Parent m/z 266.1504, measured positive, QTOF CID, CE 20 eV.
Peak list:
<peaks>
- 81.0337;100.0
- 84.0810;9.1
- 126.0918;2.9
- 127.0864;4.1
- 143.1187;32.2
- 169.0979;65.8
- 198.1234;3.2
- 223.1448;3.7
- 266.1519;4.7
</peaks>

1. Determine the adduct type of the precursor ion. [M+H]+
2. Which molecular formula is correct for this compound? C13H19N3O3
3. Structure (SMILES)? N(C(C)=O)C1CCCN(C(=O)NCc2ccco2)C1
